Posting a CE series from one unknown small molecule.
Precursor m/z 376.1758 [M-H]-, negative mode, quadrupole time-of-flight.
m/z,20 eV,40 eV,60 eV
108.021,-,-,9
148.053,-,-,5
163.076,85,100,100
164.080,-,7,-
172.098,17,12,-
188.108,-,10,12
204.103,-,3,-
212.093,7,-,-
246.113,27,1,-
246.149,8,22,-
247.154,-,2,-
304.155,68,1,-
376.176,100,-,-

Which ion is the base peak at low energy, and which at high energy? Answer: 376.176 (C20H26NO6-) and 163.076 (C10H11O2-), respectively.
Question: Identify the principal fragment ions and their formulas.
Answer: 304.155 C17H22NO4-; 246.149 C15H20NO2-; 246.113 C14H16NO3-; 188.108 C12H14NO-; 172.098 C8H14NO3-; 163.076 C10H11O2-
Question: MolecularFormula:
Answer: C20H27NO6
Question: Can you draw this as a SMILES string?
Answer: CC1(C)Cc2cccc(OCC(=O)N(CCC(=O)O)C3CCOCC3)c2O1
